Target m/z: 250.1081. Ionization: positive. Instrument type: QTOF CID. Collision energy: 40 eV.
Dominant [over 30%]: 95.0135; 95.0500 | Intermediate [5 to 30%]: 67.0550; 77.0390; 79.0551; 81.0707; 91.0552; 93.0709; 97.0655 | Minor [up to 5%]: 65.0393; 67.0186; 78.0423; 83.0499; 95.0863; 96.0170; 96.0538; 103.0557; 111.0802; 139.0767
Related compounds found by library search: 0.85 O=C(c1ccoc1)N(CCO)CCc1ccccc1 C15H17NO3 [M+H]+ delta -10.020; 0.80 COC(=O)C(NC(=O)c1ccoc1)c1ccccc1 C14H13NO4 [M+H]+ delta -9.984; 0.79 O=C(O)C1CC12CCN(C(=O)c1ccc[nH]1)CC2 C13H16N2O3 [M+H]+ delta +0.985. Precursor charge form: [M+H-H2O]+. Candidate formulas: C14H21NS2 (-0.6 ppm), C13H17NO5 (+2.7 ppm), C7H18N5O4P (+6.5 ppm), C12H18N3O2P (-8.5 ppm); 15 CHNOPSFCl formulas within 10 ppm. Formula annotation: C13H17NO5. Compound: 3-[(furan-3-yl)formamido]-2-(oxan-4-yl)propanoic acid. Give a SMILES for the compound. O=C(NCC(C(=O)O)C1CCOCC1)c1ccoc1.
